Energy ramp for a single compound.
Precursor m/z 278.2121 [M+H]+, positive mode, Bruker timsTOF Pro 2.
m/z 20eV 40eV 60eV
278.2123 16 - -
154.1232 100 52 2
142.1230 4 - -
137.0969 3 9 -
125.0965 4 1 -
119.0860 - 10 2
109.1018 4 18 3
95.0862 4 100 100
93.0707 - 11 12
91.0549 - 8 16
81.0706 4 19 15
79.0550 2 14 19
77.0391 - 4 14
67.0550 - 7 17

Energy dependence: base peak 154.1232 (C9H16NO+) at low CE -> 95.0862 (C7H11+) at high CE.
1. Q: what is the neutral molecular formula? C17H27NO2
2. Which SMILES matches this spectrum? C=CCC1(NC(=O)CC2CC3CCC2C3)CCOCC1
